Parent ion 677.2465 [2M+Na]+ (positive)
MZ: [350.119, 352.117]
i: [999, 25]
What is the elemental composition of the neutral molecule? C16H19F2NO4. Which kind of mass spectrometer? Bruker timsTOF Pro 2. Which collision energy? 40 eV. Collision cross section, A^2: 264.1.
